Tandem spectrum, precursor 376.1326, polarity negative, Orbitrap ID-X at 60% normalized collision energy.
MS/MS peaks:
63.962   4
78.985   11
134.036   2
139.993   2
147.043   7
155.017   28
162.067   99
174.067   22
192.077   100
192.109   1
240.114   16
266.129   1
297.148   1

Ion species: [M-H]-. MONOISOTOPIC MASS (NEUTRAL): 377.1409. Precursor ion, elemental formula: C18H22N3O4S-. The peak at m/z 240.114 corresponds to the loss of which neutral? C4H8O3S. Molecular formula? C18H23N3O4S. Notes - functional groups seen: amide; sulfone; benzene ring; pyrazole. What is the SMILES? CCc1ccc(S(C)(=O)=O)cc1C(=O)Nc1cc(C2CCOCC2)[nH]n1.
